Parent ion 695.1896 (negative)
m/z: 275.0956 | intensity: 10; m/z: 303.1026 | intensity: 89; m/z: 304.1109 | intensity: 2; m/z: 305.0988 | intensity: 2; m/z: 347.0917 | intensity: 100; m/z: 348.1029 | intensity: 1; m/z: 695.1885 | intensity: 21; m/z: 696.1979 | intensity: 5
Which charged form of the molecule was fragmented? [2M-H]-
Monoisotopic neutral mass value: 348.0989
Formula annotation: C16H17ClN4O3
What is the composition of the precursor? C32H33Cl2N8O6-
Which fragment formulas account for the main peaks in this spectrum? 347.0917 C16H16ClN4O3-
Annotated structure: O=C(Cn1cc(C(=O)O)nn1)NC1(c2cccc(Cl)c2)CCCC1
Instrument: Bruker timsTOF Pro 2
Energy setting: 20 eV
Collision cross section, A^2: 253.8
